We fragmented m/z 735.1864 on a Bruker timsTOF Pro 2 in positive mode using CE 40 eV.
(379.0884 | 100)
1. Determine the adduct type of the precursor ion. [2M+Na]+
2. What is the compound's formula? C16H15F3N2O4
3. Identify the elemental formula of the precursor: C32H30F6N4NaO8+
